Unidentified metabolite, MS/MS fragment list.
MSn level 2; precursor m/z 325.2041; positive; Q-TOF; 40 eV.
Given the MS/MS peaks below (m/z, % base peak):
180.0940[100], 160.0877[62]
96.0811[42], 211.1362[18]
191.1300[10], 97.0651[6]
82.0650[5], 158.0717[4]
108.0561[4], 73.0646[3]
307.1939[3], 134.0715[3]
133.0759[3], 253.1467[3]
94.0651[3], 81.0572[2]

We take [M+H]+, so the intact neutral weighs 325.2041 - 1.0073 = 324.1968 Da.
Elemental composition C16H25FN4O2 (+2.1 ppm, RDBE 6), picked from 23 formulas within 10 ppm.
Taking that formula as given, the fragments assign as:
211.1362 C10H16FN4+, loss of C6H10O2
180.0940 C9H11FN3+, loss of C7H15NO2
97.0651 C6H9O+, loss of C10H17FN4O
96.0811 C6H10N+, loss of C10H16FN3O2
82.0650 C5H8N+, loss of C11H18FN3O2
The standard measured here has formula C16H25FN4O2 and structure C(O)(CC(=O)N(C)CC1CC(F)CN1c1ccncn1)C(C)C.
Stereo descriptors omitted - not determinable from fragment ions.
